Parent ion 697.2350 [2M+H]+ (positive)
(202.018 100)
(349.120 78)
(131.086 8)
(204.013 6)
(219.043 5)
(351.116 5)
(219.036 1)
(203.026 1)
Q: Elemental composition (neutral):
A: C17H20N2O4S
Q: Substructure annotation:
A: amide; sulfonamide; benzene ring; furan
Q: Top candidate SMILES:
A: CNS(=O)(=O)c1cc(C(=O)NCC2(c3ccccc3)CC2)c(C)o1
Q: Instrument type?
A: Bruker timsTOF Pro 2
Q: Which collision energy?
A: stepped 20/40/60 eV
Q: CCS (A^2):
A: 256.4
